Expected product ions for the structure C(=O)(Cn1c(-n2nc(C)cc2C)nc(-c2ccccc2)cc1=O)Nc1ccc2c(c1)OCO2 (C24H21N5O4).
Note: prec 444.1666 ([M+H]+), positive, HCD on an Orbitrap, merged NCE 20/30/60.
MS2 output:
65.0384/3
69.0082/3
79.0541/2
92.0493/27
97.0759/55
103.0541/8
109.0759/72
120.0443/19
148.0391/18
150.0549/3
171.0555/42
236.0583/2
249.1135/4
251.0811/3
267.1241/81
279.0887/3
279.1241/61
307.1189/97
444.1662/100
